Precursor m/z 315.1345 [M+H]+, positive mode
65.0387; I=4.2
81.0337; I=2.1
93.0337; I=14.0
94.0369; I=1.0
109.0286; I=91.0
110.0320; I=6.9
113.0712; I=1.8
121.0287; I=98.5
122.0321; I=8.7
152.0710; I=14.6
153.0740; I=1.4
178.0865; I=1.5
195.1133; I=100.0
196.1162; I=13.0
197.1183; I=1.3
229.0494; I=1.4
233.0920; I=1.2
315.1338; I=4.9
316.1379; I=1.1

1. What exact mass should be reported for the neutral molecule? 314.1267
2. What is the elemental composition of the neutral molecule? C17H18N2O4
3. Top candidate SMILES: Cc1ccoc1C(=O)N1CCN(C(=O)c2ccccc2O)CC1
4. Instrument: Bruker timsTOF Pro 2
5. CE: 20/40/60 eV combined
6. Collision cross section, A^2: 175.7
